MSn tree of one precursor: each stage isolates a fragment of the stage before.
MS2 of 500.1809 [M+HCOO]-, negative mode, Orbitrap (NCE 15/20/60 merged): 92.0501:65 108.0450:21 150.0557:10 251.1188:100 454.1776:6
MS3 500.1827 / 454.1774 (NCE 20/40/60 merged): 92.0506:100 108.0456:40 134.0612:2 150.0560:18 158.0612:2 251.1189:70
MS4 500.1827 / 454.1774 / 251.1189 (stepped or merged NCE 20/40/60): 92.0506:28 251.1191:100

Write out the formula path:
C28H26N3O6-, minus CH2O2 gives C27H24N3O4-, minus C11H9NO3 gives C16H15N2O-
Q: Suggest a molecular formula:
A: C27H25N3O4
Q: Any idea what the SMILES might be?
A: CC(=O)N1CC(C(=O)N2c3ccccc3CCC2C(=O)Nc2ccccc2)Oc2ccccc21
